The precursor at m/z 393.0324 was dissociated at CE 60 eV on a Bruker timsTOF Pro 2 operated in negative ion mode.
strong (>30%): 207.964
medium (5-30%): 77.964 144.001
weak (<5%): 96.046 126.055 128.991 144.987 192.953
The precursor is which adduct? [M+HCOO]-. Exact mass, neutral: 348.0347. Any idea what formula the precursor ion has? C14H15ClFN2O6S-. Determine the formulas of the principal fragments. 207.964 C6H4ClFNO2S-; 128.991 C6H3ClF-; 77.964 NO2S-. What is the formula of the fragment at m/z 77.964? NO2S-. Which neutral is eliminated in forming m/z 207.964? C8H11NO4. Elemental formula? C13H14ClFN2O4S. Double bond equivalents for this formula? 7. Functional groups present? lactam; alcohol; sulfonamide; benzene ring; aryl fluoride; aryl chloride. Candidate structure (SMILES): O=C1NCC(O)CC12CN(S(=O)(=O)c1ccc(F)c(Cl)c1)C2.
